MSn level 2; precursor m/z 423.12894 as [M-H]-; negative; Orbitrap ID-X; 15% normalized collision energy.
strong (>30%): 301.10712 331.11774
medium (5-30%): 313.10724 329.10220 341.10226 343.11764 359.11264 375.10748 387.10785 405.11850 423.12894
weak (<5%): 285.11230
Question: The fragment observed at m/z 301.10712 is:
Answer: C17H17O5-
Question: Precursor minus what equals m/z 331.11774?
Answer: C2H4O4
Question: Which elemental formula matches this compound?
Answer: C20H24O10
Question: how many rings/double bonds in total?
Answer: 9
Question: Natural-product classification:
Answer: Terpenoids / Triterpenoids
Question: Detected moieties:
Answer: lactone; ketone; alcohol; epoxide
Question: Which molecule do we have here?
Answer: Pasakbumin b
Question: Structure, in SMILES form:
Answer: CC1=CC(=O)C(O)C2(C)C1CC1OC(=O)C(O)C3(O)C4(CO4)C(O)C4(O)OCC13C42
